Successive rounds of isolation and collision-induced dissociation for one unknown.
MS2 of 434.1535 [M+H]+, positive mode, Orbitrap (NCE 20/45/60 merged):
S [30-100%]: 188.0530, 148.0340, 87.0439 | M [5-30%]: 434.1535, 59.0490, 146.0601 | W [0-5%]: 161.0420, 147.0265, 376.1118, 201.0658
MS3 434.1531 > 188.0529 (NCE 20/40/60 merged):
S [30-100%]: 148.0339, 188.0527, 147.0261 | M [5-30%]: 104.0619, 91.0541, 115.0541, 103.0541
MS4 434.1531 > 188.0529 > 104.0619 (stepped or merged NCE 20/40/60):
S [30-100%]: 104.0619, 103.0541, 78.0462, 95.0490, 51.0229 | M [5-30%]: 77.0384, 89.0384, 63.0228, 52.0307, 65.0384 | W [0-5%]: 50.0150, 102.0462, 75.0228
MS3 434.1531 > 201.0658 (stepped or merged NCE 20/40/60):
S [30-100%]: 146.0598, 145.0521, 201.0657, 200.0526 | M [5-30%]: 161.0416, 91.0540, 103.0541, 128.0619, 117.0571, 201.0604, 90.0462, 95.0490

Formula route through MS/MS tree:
C24H24N3O3S+ -(C13H14N2O3)-> C11H10NS+
C24H24N3O3S+ -(C13H15NOS)-> C11H9N2O2+
Best-fit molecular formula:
C24H23N3O3S
SMILES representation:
Cc1ccc(-c2csc(Cn3nc(CC4OCCCO4)c4ccccc4c3=O)n2)cc1
Annotated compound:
PHT-7.3
